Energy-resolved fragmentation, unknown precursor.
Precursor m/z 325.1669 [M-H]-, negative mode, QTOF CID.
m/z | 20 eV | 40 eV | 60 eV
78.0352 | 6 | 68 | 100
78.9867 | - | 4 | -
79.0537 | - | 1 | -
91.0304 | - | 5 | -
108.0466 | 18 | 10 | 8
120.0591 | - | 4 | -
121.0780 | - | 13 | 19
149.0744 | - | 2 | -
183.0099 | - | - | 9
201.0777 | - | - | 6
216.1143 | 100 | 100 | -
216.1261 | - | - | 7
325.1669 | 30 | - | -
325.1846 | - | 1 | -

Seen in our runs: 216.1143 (C12H14N3O-) tops the low-energy scan, 78.0352 (C5H4N-) tops the high-energy scan.
Which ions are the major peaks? 216.1143 C12H14N3O-; 121.0780 C7H9N2-; 108.0466 C6H6NO-; 78.0352 C5H4N-. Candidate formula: C18H22N4O2. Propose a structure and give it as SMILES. O=C(c1[nH]nc2c1CCCC2)N1CCC(OCc2ccncc2)C1.
